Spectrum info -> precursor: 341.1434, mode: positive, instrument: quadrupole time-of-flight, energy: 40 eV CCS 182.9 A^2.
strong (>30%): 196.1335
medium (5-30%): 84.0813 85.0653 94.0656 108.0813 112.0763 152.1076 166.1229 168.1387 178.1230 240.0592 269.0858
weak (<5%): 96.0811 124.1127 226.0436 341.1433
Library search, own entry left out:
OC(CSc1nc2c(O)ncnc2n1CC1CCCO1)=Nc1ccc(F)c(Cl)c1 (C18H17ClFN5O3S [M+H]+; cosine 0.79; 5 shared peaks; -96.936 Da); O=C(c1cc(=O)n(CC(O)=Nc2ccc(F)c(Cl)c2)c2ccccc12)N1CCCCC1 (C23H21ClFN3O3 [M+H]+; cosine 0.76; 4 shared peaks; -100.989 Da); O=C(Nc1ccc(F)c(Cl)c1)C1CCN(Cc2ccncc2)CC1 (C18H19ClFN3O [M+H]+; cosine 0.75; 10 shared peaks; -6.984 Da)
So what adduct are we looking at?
[M+H]+
What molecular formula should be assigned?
C17H22ClFN2O2
Note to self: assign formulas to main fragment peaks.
269.0858 C13H15ClFN2O+; 196.1335 C11H18NO2+; 168.1387 C10H18NO+; 112.0763 C6H10NO+; 85.0653 C5H9O+
Assigned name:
N-(3-chloro-4-fluorophenyl)-1-[(oxolan-2-yl)methyl]piperidine-4-carboxamide
Q: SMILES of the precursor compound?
O=C(Nc1ccc(F)c(Cl)c1)C1CCN(CC2CCCO2)CC1
